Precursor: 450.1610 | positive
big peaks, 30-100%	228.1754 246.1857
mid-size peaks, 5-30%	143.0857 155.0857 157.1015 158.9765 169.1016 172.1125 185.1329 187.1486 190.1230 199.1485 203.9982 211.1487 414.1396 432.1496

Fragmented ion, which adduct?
[M+H]+
Mass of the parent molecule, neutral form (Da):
449.1524
What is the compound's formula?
C24H29Cl2NO3
Precursor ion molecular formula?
C24H30Cl2NO3+
Identify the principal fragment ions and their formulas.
246.1857 C16H24NO+, 228.1754 C16H22N+, 211.1487 C16H19+, 203.9982 C8H8Cl2NO+, 187.1486 C14H19+, 185.1329 C14H17+, 172.1125 C12H14N+, 158.9765 C7H5Cl2+
Substructures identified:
amide, alcohol, benzene ring, aryl chloride
Annotated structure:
c1(CCC(C)(C)O)cccc2c1CC(CO)N(C(=O)Cc1c(Cl)cccc1Cl)C2C
Identify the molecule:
Mevidalen
Instrument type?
Orbitrap ID-X
Which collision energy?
NCE 30
